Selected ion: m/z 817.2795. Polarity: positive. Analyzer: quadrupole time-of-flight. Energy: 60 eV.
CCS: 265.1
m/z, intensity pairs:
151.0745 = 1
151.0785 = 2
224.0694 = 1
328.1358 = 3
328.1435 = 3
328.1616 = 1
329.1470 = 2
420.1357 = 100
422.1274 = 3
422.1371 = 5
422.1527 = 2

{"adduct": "[2M+Na]+", "formula": "C21H23N3O3S", "groups": "amide, aniline nitrogen, sulfonamide, benzene ring, indole", "smiles": "c1cc(C(C)NC(=O)c2c(C)[nH]c3ccccc23)ccc1N1CCCS1(=O)=O", "name": "N-{1-[4-(1,1-dioxo-1lambda6,2-thiazolidin-2-yl)phenyl]ethyl}-2-methyl-1H-indole-3-carboxamide"}
